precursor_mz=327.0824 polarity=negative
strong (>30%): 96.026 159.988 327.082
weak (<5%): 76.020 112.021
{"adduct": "[M-H]-", "formula": "C14H17FN2O4S", "smiles": "O=C(O)C1CC2CCCCC2N1S(=O)(=O)c1cncc(F)c1", "instrument": "Bruker timsTOF Pro 2", "collision_energy": "stepped 20/40/60 eV", "ccs": "168.5"}
